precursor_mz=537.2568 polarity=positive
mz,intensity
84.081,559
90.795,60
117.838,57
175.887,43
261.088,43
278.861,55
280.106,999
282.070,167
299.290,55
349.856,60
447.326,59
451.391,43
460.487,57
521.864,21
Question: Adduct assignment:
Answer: [2M+H]+
Question: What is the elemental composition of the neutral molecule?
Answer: C13H20N2O2S
Question: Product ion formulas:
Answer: 84.081 C5H10N+
Question: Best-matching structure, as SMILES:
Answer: CCc1ccccc1S(=O)(=O)NC1CCCNC1
Question: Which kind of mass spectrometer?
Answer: Bruker timsTOF Pro 2
Question: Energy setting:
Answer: 40 eV
Question: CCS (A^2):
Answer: 231.1
